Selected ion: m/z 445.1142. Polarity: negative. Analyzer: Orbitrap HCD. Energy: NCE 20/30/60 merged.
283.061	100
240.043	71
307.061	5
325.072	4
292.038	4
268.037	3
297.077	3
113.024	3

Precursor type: [M-H]-
What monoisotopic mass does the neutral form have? 446.1213
What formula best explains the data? C22H22O10
Report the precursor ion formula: C22H21O10-
Major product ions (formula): 325.072 C18H13O6-; 307.061 C18H11O5-; 297.077 C17H13O5-; 292.038 C17H8O5-; 283.061 C16H11O5-; 268.037 C15H8O5-; 240.043 C14H8O4-
Identify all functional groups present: ketone; phenol; alcohol; methoxy; glycoside; benzene ring
What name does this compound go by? Rheochrysin
Which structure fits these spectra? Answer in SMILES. COc1cc(OC2OC(CO)C(O)C(O)C2O)c2c(c1)C(=O)c1cc(C)cc(O)c1C2=O
Source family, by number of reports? Polygonaceae
